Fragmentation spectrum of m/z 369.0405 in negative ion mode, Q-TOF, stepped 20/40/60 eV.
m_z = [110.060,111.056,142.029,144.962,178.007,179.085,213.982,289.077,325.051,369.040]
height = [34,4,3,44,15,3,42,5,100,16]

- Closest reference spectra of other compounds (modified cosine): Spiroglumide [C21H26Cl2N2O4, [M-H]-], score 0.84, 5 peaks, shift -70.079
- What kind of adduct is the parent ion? [M-H]-
- Which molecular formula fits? C16H16Cl2N2O4
- Key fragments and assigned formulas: 325.051 C15H15Cl2N2O2-, 213.982 C9H6Cl2NO-, 178.007 C9H5ClNO-, 144.962 C6H3Cl2-, 110.060 C6H8NO-
- Canonical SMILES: O=C(c1cc(Cl)cc(Cl)c1)N1CCN(C(=O)C2(C(=O)O)CC2)CC1
